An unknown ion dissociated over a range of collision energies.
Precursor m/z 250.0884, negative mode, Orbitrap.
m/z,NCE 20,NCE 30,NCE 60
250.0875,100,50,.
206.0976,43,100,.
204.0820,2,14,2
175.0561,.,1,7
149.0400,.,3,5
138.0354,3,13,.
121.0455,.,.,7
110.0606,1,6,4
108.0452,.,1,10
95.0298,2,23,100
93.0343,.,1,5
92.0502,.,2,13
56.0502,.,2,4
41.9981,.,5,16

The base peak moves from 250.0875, C13H13FNO3-, at the lowest energy to 95.0298, C6H4F-, at the highest.
Which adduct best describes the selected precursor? [M-H]-. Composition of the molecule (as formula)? C13H14FNO3. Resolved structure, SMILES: O=C(O)C1CCN(C(=O)c2ccc(F)cc2)CC1.
